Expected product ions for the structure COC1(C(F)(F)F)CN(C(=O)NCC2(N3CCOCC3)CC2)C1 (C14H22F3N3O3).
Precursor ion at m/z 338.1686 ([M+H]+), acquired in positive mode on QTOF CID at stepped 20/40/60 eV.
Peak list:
**large** 112.0759, 140.1075, 183.1137, 338.1694
**medium** 111.0920, 139.0872, 155.1184
**small** 84.0807, 86.0600, 97.0771, 100.0758, 110.0968, 124.0372, 156.0636, 251.1004
Ion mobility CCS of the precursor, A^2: 172.9
